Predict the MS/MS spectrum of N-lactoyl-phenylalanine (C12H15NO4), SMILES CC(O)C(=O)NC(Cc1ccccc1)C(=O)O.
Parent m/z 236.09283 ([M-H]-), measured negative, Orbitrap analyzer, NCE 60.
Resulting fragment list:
88.03973 [100.0] (C3H6NO2-), 91.05465 [67.0] (C7H7-), 43.01841 [30.2] (C2H3O-), 44.01365 [19.2] (CH2NO-), 41.00276 [15.6] (C2HO-), 41.99801 [13.8] (CNO-), 147.04431 [11.0] (C9H7O2-), 118.06552 [8.5] (C8H8N-), 72.00847 [7.8] (C2H2NO2-), 71.01325 [6.4] (C3H3O2-), 73.02879 [3.9] (C3H5O2-), 164.07086 [3.3] (C9H10NO2-)
